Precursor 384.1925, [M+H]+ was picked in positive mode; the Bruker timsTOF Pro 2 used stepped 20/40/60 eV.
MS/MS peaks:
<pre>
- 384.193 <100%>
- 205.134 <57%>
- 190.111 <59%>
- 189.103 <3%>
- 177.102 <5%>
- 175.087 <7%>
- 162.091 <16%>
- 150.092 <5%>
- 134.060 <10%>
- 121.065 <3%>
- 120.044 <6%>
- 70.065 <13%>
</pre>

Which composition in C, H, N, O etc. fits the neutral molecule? C21H25N3O4. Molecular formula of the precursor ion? C21H26N3O4+. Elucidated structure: C1CN(CC(=O)Nc2ccc3c(c2)OCCO3)CCN1c1ccccc1OC.
